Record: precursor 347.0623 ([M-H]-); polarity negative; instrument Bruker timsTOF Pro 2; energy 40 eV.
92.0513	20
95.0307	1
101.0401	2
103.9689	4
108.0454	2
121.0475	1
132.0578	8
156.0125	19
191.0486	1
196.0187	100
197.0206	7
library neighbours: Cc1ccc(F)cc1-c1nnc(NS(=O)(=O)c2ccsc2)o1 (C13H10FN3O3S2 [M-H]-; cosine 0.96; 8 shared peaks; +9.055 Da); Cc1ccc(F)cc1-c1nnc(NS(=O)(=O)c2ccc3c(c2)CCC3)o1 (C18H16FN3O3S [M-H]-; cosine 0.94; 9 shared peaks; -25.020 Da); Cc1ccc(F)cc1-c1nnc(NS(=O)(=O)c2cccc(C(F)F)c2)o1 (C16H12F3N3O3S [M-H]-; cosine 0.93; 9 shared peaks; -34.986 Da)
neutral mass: 348.0692
formula: C15H13FN4O3S
groups: sulfonamide; benzene ring; pyridine; aryl fluoride
smiles: Cc1ccc(S(=O)(=O)Nc2nnc(-c3cc(F)ccc3C)o2)cn1
